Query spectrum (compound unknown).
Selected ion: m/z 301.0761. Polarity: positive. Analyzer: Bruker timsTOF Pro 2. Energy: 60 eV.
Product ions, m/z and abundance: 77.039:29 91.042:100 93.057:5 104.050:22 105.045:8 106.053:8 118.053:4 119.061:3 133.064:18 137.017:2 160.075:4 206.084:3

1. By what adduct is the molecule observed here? [M+H]+
2. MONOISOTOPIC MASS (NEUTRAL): 300.0681
3. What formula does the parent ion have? C14H13N4O2S+
4. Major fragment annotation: 77.039 C6H5+
5. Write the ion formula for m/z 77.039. C6H5+
6. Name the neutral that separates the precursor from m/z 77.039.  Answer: C8H8N4O2S
7. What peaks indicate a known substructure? 77.039 = phenyl
8. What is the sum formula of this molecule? C14H12N4O2S
9. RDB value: 11
10. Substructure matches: aniline nitrogen; sulfonamide; benzene ring
11. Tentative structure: O=S(=O)(Nc1ncn(-c2ccccc2)n1)c1ccccc1
